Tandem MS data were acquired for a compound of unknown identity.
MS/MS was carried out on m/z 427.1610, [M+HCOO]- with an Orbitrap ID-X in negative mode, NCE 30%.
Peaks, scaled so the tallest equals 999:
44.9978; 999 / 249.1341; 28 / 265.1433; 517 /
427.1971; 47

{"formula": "C19H26O8", "groups": "ester, alcohol, epoxide", "smiles": "O(CC12CC(OC(C)=O)C(C)=CC1OC1C(O)C(O)C2(C)C12CO2)C(C)=O"}
